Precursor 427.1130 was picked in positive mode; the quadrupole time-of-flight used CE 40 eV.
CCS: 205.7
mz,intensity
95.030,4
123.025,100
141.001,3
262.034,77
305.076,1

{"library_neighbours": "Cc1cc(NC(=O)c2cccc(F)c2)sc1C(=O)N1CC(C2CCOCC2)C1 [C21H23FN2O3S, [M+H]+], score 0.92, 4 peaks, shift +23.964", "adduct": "[M+H]+", "formula": "C22H19FN2O4S", "smiles": "Cc1cc(NC(=O)c2cccc(F)c2)sc1C(=O)N1CCOc2cc(O)ccc2C1"}
